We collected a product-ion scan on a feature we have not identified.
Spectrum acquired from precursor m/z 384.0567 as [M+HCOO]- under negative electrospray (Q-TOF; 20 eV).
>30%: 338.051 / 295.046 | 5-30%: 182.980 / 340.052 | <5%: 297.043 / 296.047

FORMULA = C14H18BrN3O2
RDBE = 7
SMILES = CC(C(=O)NC1CCN(C(N)=O)C1)c1ccc(Br)cc1
